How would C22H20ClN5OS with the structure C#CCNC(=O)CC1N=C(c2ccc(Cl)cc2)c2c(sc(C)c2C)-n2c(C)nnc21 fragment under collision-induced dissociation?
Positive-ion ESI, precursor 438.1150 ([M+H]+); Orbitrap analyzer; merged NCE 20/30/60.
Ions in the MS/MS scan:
Tall (> 30 %): 218.075 [C11H12N3S+], 238.056, 341.063 [C17H14ClN4S+], 383.073 [C19H16ClN4OS+], 438.115 [C22H21ClN5OS+]
Medium (5–30 %): 246.070 [C12H12N3OS+], 273.026, 289.057 [C15H14ClN2S+]
